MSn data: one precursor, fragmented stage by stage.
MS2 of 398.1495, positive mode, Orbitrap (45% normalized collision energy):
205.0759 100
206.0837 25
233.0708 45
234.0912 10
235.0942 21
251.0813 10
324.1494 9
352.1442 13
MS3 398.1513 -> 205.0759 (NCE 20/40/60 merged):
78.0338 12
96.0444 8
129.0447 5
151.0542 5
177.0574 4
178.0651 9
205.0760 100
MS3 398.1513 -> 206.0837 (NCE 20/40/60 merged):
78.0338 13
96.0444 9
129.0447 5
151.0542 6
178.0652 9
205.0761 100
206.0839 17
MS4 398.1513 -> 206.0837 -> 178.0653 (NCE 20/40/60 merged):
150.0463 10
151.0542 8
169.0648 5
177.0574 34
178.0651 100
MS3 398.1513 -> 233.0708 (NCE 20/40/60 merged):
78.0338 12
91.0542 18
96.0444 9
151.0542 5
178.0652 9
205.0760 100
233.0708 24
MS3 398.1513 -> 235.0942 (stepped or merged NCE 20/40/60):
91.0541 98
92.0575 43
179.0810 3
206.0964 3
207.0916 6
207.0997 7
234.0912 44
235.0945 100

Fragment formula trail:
C24H20N3O3+ -(C10H11NO3)-> C14H9N2+
C24H20N3O3+ -(C10H10NO3)-> C14H10N2+ -(CH2N)-> C13H8N+
C24H20N3O3+ -(C9H11NO2)-> C15H9N2O+
What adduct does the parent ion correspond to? [M+H]+. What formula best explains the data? C24H19N3O3. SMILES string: O=C(NC(Cc1ccccc1)C(=O)O)c1cc(-c2ccccn2)nc2ccccc12.
